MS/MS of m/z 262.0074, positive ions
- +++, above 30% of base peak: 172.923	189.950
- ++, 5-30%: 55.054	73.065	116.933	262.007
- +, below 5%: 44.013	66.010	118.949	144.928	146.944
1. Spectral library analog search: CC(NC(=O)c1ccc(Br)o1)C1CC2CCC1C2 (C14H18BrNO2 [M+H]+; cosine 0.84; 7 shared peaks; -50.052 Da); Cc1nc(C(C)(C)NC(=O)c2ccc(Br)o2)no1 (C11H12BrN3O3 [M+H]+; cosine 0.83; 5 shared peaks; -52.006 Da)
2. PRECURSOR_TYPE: [M+H]+
3. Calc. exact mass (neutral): 261.0001
4. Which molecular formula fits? C9H12BrNO3
5. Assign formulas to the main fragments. 189.950 C5H5BrNO2+; 172.923 C5H2BrO2+; 116.933 C3H2Br+; 73.065 C4H9O+; 55.054 C4H7+
6. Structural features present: amide; alcohol; furan; aryl bromide
7. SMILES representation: c1(Br)ccc(C(=O)NC(C)(C)CO)o1
8. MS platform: Orbitrap ID-X
9. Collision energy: merged NCE 20/30/60
